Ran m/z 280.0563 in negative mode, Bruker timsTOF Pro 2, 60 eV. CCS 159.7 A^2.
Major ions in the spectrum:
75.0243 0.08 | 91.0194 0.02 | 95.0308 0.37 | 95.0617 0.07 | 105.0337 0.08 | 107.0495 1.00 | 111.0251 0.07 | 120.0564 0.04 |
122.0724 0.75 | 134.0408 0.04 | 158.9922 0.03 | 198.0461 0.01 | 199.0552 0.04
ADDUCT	[M-H]-
FORMULA	C12H12FN3O2S
GROUPS	aniline nitrogen, sulfonamide, benzene ring, pyrimidine, aryl fluoride
SMILES	N(c1cnc(CC)nc1)S(=O)(=O)c1cccc(F)c1
